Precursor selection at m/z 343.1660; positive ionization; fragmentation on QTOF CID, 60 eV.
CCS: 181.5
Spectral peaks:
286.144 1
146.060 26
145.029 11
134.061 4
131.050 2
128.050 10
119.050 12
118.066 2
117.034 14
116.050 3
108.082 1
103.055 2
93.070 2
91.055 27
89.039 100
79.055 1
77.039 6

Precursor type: [M+H]+. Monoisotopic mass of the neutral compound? 342.1580. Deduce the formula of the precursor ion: C19H23N2O4+. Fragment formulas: 146.060 C9H8NO+, 119.050 C8H7O+, 117.034 C8H5O+, 91.055 C7H7+, 89.039 C7H5+. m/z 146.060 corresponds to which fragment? C9H8NO+. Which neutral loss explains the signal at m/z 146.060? C10H15NO3. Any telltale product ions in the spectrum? 91.055 = benzyl/tropylium; 77.039 = phenyl. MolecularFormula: C19H22N2O4. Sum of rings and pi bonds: 10. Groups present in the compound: ester; amide; lactam; methoxy; benzene ring; pyrrolidine. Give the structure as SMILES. COC(=O)C1CN(C(=O)C2CNC(=O)c3ccccc32)CC1C1CC1.
